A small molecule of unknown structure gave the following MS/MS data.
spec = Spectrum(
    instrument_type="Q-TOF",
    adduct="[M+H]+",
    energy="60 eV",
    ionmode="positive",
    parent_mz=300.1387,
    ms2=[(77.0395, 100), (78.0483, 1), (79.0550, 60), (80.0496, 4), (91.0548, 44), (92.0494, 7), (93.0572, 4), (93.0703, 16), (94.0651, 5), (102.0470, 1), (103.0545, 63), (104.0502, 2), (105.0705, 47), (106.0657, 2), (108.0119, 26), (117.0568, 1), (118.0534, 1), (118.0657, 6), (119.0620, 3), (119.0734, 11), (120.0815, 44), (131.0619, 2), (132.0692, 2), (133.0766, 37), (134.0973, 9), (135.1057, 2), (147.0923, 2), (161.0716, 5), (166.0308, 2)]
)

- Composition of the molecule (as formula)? C13H21N3O3S
- Deduced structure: CCc1cccc(NC(=O)CN(C)S(=O)(=O)N(C)C)c1
- What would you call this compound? 2-[(dimethylsulfamoyl)(methyl)amino]-N-(3-ethylphenyl)acetamide
